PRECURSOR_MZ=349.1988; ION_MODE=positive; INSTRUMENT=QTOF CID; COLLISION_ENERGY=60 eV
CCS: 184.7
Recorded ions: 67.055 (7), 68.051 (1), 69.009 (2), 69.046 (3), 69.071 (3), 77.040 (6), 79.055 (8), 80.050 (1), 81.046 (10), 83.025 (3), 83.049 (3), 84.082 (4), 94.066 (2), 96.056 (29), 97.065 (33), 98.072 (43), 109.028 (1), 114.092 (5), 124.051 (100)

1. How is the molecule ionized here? [M+H]+
2. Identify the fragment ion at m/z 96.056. C4H6N3+
3. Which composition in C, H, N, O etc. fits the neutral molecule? C16H24N6O3
4. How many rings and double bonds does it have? 8
5. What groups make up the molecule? urea, pyrazole
6. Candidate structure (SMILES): CC(C)c1noc(C(NC(=O)Nc2ccn(C)n2)C2CCOCC2)n1
7. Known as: 3-(1-methyl-1H-pyrazol-3-yl)-1-[(oxan-4-yl)[3-(propan-2-yl)-1,2,4-oxadiazol-5-yl]methyl]urea
